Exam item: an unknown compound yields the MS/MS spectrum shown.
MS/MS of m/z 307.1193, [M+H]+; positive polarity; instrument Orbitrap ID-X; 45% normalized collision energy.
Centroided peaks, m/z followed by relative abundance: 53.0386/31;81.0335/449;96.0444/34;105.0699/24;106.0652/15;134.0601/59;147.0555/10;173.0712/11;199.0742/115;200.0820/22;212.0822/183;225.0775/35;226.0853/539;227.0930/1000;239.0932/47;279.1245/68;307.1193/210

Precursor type [M+H]+; M(neutral) = 307.1193 - 1.0073 = 306.1120 Da.
Candidates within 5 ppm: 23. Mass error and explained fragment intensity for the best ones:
C8H16FN8O2P +0.8 ppm, 100%
C17H14N4O2 +1.1 ppm, 100%
C13H19FO7 +1.8 ppm, 83%
C14H15FN4O3 -2.6 ppm, 97%
C9H18N6O4S +3.3 ppm, 100%
Parsimony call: C17H14N4O2 (+1.1 ppm, RDBE 13) beats C9H18N6O4S, which covers the fragments equally but needs more heteroatom kinds.
Fragment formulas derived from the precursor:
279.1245 C16H15N4O+, loss of carbon monoxide (CO)
239.0932 C13H11N4O+, loss of C4H4O
227.0930 C12H11N4O+, loss of C5H4O
212.0822 C12H10N3O+, loss of C5H5NO
81.0335 C5H5O+, loss of C12H10N4O
Each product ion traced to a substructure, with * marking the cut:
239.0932 *CNc1ccc2ncc(-c3ccc(O)cc3)n2n1
227.0930 *Nc1ccc2ncc(-c3ccc(O)cc3)n2n1
212.0822 *c1ccc2ncc(-c3ccc(O)cc3)n2n1
81.0335 *Cc1ccco1
Spectrum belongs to IRAK inhibitor 2 (C17H14N4O2); structure given as Oc1ccc(-c2cnc3ccc(NCc4ccco4)nn23)cc1.
